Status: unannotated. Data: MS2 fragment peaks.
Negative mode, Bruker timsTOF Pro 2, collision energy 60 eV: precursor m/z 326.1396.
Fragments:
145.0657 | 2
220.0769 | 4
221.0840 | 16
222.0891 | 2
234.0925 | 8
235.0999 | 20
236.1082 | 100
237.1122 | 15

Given [M-H]-, one obtains M = 326.1396 + 1.0073 = 327.1469 Da.
Formula: C19H21NO4, -0.6 ppm, RDBE 10 (one of 39 candidates at 10 ppm).
Main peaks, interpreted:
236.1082 C16H14NO-, loss of C3H6O3
234.0925 C16H12NO-, loss of C3H8O3
220.0769 C15H10NO-, loss of C4H10O3
Formula C19H21NO4 - structure COc1cc(C)c(-c2cncc(C3OCCC3C(=O)O)c2)c(C)c1.
